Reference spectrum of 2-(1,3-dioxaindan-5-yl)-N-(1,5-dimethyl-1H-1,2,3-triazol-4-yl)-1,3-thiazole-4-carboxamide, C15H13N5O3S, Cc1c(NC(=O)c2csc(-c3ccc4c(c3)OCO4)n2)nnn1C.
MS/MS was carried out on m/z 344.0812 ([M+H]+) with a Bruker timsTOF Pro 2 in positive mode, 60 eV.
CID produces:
97.011 5
102.034 4
104.050 9
121.029 6
130.029 5
146.006 15
146.024 31
147.032 68
153.001 87
154.997 5
160.040 100
165.001 12
174.001 10
199.033 7
204.012 21
232.007 4
CCS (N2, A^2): 180.2
